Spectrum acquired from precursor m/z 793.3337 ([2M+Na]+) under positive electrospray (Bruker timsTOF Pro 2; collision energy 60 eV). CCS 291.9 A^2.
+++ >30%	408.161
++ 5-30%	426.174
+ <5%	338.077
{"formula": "C19H28FNO4S", "precursor_ion": "C38H56F2N2NaO8S2+"}
